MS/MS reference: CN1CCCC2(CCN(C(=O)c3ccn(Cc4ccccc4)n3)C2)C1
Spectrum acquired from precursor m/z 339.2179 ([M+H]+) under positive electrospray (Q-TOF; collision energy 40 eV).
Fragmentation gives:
+++ (over 30%): 91.054 [C7H7+],185.072 [C11H9N2O+]
++ (5 to 30%): 124.112 [C8H14N+],138.128 [C9H16N+],153.139 [C9H17N2+],157.076 [C10H9N2+],158.060,339.218 [C20H27N4O+]
+ (up to 5%): 79.054 [C6H7+],95.086 [C7H11+],96.081 [C6H10N+],110.096 [C7H12N+],126.128 [C8H16N+],130.066
